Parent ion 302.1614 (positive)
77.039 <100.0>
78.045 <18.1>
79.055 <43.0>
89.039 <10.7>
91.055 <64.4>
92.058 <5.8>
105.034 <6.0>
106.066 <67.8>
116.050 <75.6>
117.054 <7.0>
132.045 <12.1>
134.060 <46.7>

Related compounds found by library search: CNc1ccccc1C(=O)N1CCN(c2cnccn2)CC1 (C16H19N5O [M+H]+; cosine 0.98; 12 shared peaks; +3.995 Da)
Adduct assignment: [M+H]+
Anyone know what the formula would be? C15H19N5O2
Any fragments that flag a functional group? 105.034 = benzoyl; 77.039 = phenyl
Rings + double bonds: 9
Annotated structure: CNc1ccccc1C(=O)N1CCCC(c2nc(=O)[nH][nH]2)C1
Instrument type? Bruker timsTOF Pro 2
Collision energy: 60 eV
Collision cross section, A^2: 162.4
